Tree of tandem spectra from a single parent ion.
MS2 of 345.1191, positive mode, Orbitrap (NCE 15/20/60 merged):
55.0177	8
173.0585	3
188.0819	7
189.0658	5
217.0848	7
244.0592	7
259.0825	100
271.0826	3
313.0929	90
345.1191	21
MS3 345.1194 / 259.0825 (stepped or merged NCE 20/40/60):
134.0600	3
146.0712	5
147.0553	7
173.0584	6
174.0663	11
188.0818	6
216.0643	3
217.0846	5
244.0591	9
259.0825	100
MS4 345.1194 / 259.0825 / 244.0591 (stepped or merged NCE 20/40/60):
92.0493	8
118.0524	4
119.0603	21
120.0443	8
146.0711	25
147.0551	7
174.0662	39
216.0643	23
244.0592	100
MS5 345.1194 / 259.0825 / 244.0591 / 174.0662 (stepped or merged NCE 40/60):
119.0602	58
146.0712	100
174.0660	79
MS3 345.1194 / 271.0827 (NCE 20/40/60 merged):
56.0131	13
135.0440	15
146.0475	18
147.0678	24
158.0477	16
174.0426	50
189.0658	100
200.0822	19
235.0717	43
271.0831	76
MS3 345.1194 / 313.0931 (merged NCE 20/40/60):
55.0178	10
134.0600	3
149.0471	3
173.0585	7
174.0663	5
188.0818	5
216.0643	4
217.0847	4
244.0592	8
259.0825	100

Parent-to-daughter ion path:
C16H17N4O5+, minus C4H6O2 gives C12H11N4O3+, minus CH3 gives C11H8N4O3+
C16H17N4O5+, minus C3H6O2 gives C13H11N4O3+
C16H17N4O5+, minus CH4O gives C15H13N4O4+
Question: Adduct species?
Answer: [M+H]+
Question: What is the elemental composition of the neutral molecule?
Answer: C16H16N4O5
Question: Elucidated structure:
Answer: COC(=O)CCn1nc2c(=O)n(-c3ccc(OC)cc3)ccn2c1=O
